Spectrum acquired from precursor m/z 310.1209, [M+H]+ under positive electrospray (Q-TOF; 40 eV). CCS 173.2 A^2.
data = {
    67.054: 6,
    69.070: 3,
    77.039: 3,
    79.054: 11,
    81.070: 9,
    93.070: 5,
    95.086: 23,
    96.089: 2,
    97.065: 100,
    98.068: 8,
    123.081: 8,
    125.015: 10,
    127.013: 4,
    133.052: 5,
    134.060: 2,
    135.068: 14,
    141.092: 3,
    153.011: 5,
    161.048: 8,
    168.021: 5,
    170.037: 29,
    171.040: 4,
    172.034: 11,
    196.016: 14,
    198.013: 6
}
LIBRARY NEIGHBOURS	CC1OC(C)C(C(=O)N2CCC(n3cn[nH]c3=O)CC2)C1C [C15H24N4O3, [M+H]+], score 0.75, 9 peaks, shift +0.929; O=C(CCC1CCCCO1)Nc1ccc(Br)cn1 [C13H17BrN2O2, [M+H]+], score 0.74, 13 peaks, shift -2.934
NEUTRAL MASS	309.1132
FORMULA	C16H20ClNO3
FRAGMENTS	170.037 C8H9ClNO+; 97.065 C6H9O+; 95.086 C7H11+
RDBE	7
SMILES	O=C(CCC1CCCOC1)Nc1cc(Cl)cc2c1OCC2
